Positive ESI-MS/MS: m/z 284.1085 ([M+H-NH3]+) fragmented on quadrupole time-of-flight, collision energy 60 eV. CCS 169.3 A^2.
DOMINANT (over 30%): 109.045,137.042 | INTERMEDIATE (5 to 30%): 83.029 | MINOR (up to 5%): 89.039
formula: C17H17FN2O2
smiles: Cc1cc(C(=O)NC(C)(C(N)=O)c2ccccc2)ccc1F
